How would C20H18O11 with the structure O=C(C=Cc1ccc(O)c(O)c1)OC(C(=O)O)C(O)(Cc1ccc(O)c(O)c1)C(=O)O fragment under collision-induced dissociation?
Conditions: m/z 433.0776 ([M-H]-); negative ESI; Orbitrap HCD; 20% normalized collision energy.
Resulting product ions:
(109.0291, 2)(C6H5O2-) (135.0451, 2)(C8H7O2-) (165.0553, 3)(C9H9O3-) (179.0346, 87)(C9H7O4-) (181.0502, 12)(C9H9O4-) (191.0344, 6)(C10H7O4-) (235.0235, 5)(C11H7O6-) (253.0339, 40)(C11H9O7-) (271.0444, 100)(C11H11O8-)
